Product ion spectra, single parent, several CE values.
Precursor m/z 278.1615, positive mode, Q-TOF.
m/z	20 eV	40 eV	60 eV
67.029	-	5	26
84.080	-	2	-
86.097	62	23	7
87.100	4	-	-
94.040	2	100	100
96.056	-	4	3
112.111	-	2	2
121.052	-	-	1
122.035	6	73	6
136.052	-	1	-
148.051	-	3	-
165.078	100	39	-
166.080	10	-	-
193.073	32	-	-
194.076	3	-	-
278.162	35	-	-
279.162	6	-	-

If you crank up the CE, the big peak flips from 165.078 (C7H9N4O+) to 94.040 (C4H4N3+).
1. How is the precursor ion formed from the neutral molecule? [M+H]+
2. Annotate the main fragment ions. 193.073 C8H9N4O2+, 165.078 C7H9N4O+, 122.035 C5H4N3O+, 94.040 C4H4N3+, 86.097 C5H12N+, 67.029 C3H3N2+
3. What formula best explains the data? C13H19N5O2
4. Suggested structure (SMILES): CC(NC(=O)c1nccnc1N)C(=O)N1CCCCC1
